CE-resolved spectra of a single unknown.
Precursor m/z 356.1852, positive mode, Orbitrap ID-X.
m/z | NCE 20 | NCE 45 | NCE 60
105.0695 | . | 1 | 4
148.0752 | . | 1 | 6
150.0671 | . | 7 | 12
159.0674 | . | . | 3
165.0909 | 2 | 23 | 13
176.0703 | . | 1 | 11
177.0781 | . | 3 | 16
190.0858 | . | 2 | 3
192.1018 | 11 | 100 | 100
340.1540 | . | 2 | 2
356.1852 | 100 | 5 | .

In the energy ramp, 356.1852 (C21H26NO4+) starts as the base peak and 192.1018 (C11H14NO2+) ends as it.
ADDUCT: [M+H]+
FORMULA: C21H25NO4
NAME: D-Tetrahydropalmatine
SMILES: COc1cc2c(cc1OC)C1Cc3ccc(OC)c(OC)c3CN1CC2
